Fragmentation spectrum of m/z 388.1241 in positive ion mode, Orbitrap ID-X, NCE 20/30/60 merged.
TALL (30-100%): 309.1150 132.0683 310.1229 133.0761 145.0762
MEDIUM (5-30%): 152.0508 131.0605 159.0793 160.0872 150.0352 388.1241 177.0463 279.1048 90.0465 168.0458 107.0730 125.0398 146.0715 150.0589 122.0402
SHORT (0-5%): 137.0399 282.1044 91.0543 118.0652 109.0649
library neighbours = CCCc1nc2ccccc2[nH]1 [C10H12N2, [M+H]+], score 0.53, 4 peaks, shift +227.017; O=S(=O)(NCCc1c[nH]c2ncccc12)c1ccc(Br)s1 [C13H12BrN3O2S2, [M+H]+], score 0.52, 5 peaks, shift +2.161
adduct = [M+H]+
formula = C18H18FN5O2S
fragments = 310.1229 C17H15FN4O+, 309.1150 C17H14FN4O+, 279.1048 C16H12FN4+, 160.0872 C9H10N3+, 125.0398 C7H6FO+, 109.0649 C7H9O+, 91.0543 C7H7+
diagnostic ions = 91.0543 = benzyl/tropylium
smiles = COc1cc(F)ccc1-c1ncnc(Nc2cccc(CS(C)(=N)=O)c2)n1
name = Atuveciclib
